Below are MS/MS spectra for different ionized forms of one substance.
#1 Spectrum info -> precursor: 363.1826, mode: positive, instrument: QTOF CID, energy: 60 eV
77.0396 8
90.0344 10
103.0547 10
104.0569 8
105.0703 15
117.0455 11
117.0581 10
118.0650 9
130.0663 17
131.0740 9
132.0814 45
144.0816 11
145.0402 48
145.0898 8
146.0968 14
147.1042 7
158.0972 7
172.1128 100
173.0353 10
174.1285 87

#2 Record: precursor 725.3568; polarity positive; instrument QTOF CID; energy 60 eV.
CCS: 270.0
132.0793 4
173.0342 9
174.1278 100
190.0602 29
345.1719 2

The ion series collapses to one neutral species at 362.1753 from 363.1826 as [M+H]+, 362.1748 from 725.3568 as [2M+H]+.
Q: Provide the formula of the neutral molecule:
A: C21H22N4O2
Q: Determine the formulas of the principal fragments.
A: from the [M+H]+ precursor, 174.1285 C12H16N+, 172.1128 C12H14N+, 145.0402 C8H5N2O+, 132.0814 C9H10N+, 130.0663 C9H8N+
Q: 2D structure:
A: CC(NC(=O)c1n[nH]c2ccccc2c1=O)c1cccc(N2CCCC2)c1
